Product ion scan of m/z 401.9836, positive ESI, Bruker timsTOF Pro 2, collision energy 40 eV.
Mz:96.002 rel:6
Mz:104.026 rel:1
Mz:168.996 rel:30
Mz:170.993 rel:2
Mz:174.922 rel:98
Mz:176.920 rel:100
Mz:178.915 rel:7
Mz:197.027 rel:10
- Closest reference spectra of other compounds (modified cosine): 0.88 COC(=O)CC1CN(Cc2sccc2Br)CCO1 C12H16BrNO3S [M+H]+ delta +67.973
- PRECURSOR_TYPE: [M+H]+
- Neutral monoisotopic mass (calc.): 400.9755
- Write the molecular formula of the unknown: C15H16BrNO3S2
- What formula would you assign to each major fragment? 197.027 C9H9O3S+, 174.922 C5H4BrS+, 168.996 C7H5O3S+
- Enter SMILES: s1cc(Br)cc1CN(C)C(=O)c1ccccc1S(=O)(=O)CC
- Which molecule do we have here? N-[(4-bromothiophen-2-yl)methyl]-2-(ethanesulfonyl)-N-methylbenzamide
